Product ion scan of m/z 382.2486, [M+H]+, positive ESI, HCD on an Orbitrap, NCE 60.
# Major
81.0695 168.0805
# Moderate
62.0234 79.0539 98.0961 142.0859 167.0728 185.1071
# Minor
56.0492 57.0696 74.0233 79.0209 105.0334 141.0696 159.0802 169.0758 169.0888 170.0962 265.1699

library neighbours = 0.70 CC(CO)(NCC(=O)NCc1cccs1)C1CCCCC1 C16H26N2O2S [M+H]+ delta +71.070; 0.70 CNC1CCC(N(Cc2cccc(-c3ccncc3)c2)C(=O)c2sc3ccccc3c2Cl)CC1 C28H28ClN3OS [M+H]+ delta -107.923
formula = C23H31N3O2
fragments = 185.1071 C12H13N2+; 168.0805 C12H10N+; 167.0728 C12H9N+; 142.0859 C7H12NO2+; 98.0961 C6H12N+; 81.0695 C6H9+; 79.0539 C6H7+; 62.0234 CH4NO2+
rdbe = 10
groups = secondary amine; carbamate; benzene ring; pyridine
smiles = CC(C)(C)OC(=O)NC1CCC(NCc2cccc(-c3ccncc3)c2)CC1
